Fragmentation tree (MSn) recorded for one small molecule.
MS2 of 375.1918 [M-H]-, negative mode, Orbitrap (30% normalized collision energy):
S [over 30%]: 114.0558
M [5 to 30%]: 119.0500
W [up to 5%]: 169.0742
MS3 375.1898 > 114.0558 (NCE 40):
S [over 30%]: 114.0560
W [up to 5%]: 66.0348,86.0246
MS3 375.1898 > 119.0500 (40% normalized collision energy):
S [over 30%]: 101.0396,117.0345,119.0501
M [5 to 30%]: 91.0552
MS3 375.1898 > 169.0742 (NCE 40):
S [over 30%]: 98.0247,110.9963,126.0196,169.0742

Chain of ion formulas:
C20H27N2O5- -(C15H19NO3)-> C5H8NO2-
C20H27N2O5- -(C12H20N2O4)-> C8H7O-
C20H27N2O5- -(C12H16NO2)-> C8H11NO3-
FORMULA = C20H28N2O5
CLASS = Organic acids and derivatives > Carboxylic acids and derivatives > Amino acids, peptides, and analogues
SMILES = CN(C(=O)C(O)Cc1ccccc1)C(C(=O)N1CCCC1C(=O)O)C(C)C
